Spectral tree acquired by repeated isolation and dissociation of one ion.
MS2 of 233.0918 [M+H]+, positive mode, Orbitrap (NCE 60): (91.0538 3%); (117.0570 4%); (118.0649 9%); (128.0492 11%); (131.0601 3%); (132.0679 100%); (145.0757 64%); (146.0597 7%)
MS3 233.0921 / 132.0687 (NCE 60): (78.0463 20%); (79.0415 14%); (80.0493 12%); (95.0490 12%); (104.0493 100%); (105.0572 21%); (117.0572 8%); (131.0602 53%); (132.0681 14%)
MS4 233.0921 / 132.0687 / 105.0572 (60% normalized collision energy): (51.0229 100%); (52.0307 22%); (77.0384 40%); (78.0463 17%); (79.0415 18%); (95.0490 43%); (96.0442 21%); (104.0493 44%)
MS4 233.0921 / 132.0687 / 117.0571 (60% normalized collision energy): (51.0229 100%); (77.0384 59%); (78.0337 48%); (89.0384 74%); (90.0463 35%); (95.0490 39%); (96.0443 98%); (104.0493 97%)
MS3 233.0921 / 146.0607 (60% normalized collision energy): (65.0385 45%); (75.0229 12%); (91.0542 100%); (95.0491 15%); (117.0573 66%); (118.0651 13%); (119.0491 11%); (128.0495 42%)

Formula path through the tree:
C12H13N2O3+, minus C4H5O3 gives C8H8N2+, minus CHN gives C7H7N+
C12H13N2O3+, minus C4H5O3 gives C8H8N2+, minus HN gives C8H7N+
C12H13N2O3+, minus C3H5NO2 gives C9H8NO+
What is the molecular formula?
C12H12N2O3
Any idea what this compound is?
2-(4-acetamido-1H-indol-1-yl)acetic acid
Write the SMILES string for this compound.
CC(=O)Nc1cccc2c1ccn2CC(=O)O
